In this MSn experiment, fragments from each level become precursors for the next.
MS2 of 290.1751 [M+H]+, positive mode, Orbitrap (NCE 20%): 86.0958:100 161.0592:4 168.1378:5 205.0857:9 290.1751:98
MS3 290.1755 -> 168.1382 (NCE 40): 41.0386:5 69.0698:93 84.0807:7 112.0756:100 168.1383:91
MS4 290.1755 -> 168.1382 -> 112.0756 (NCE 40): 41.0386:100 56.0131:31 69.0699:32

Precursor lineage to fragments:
C17H24NO3+ -(C7H6O2)-> C10H18NO+ -(C4H8)-> C6H10NO+
Formula:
C17H23NO3
Q: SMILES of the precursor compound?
O=C(CCCCc1ccc2c(c1)OCO2)N1CCCCC1
Assigned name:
Tetrahydropiperine
